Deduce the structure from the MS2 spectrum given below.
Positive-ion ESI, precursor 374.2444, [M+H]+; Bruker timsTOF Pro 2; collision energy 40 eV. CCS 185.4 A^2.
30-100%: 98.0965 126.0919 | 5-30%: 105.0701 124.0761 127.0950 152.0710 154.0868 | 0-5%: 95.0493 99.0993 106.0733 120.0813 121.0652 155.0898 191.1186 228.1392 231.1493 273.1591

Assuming [M+H]+, what neutral mass results? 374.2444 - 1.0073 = 373.2371 Da.
Formula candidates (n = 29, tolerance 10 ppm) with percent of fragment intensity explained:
C21H31N3O3 +1.6 ppm, 92%
C15H32N7O2P +4.3 ppm, 91%
C14H28FN9O2 +5.7 ppm, 92%
Fragment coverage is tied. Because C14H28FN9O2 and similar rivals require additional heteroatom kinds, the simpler C21H31N3O3 is chosen (+1.6 ppm; RDBE 8).
How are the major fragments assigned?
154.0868 C8H12NO2+, loss of C13H20N2O
126.0919 C7H12NO+, loss of C14H20N2O2
124.0761 C7H10NO+, loss of C14H22N2O2
105.0701 C8H9+, loss of C13H23N3O3
98.0965 C6H12N+, loss of C15H20N2O3
The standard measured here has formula C21H31N3O3 and structure CC1CN(Cc2cccc(CNC(=O)CN3CCCCCC3=O)c2)CCO1.
